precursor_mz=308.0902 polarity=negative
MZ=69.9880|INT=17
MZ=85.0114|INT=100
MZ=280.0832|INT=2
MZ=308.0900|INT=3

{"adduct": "[M-H]-", "formula": "C14H19N3OS2", "precursor_ion": "C14H18N3OS2-", "name": "N-[2,2-dimethyl-1-(thiophen-2-yl)propyl]-4-ethyl-1,2,3-thiadiazole-5-carboxamide", "smiles": "CCc1nnsc1C(=O)NC(c1cccs1)C(C)(C)C", "instrument": "Bruker timsTOF Pro 2", "collision_energy": "20/40/60 eV combined", "ccs": "170.5"}
